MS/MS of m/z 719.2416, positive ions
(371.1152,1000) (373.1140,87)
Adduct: [2M+Na]+
Formula: C16H20N4O3S
Instrument: Bruker timsTOF Pro 2
Collision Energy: 20 eV
Ccs: 255.6
